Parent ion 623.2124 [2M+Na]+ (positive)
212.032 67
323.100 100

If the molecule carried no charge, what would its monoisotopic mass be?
300.1110
Give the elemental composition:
C16H16N2O4
Candidate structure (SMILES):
O=C(O)C1CCCCN1C(=O)c1coc(-c2ccccc2)n1
MS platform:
Bruker timsTOF Pro 2
Energy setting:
20/40/60 eV combined
Collision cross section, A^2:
239.8
